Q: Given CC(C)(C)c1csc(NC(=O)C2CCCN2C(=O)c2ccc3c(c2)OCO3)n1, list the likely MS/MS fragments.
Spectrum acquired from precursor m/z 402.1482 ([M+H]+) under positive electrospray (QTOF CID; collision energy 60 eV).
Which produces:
dominant: m/z 149.024 [C8H5O3+]
intermediate: m/z 121.029 [C7H5O2+]
